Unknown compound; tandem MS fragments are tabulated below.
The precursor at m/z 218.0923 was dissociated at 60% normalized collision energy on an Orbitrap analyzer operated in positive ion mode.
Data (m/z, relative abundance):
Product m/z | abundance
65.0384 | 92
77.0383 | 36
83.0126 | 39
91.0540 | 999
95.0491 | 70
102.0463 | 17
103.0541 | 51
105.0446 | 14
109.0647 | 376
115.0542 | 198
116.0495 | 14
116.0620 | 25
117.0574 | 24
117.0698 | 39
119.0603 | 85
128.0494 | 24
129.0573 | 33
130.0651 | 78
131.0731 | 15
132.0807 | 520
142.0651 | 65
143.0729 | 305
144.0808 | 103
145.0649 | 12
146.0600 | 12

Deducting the [M+H]+ adduct from the precursor gives 218.0923 - 1.0073 = 217.0850 Da.
4 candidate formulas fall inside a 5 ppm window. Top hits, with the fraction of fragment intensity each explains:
C11H11N3O2 -0.5 ppm, 100%
C6H12ClN7 +3.5 ppm, 4%
C6H14F3N3S -4.7 ppm, 34%
Note: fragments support C11H11N3O2 best. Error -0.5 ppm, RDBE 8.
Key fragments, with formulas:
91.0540 C7H7+, loss of C4H5N3O2
77.0383 C6H5+, loss of C5H7N3O2; phenyl
Cleavage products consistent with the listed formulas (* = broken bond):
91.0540 *c1cccc(C)c1
77.0383 *c1cccc(*)c1
Conclusion: 5-methyl-1-(3-methylphenyl)-1H-1,2,3-triazole-4-carboxylic acid, C11H11N3O2, Cc1cccc(-n2nnc(C(=O)O)c2C)c1.
